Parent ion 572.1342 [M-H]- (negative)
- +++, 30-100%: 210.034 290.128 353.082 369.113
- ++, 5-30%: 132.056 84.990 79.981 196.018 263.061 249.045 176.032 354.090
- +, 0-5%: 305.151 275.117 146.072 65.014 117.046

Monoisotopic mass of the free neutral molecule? 573.1406
What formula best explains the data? C25H22F3N7O4S
Elemental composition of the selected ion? C25H21F3N7O4S-
Which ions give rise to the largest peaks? 263.061 C11H11N4O2S-; 249.045 C10H9N4O2S-; 146.072 C8H8N3-; 132.056 C7H6N3-; 117.046 C7H5N2-; 84.990 CF3O-; 79.981 H2NO2S-
Which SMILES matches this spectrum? CN(c1ccc(NC(=O)Nc2ccc(OC(F)(F)F)cc2)cc1)c1ccnc(Nc2cccc(S(N)(=O)=O)c2)n1
MS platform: Orbitrap ID-X
CE: 60% (normalized)
